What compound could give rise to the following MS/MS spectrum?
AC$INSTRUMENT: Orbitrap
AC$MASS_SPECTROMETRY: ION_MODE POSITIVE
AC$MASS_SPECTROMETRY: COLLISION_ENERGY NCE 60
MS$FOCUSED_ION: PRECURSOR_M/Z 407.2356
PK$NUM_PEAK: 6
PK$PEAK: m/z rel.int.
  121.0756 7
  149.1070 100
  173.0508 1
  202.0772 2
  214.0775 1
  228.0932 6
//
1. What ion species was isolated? [M+H]+
2. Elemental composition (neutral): C23H27FN6
3. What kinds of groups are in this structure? tertiary amine; aniline nitrogen; benzene ring; pyrazole; aryl fluoride
4. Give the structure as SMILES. CN(Cc1c2c(nn1C)CCCC2)C1CN(c2ccc(-c3ccc(F)cc3)nn2)C1
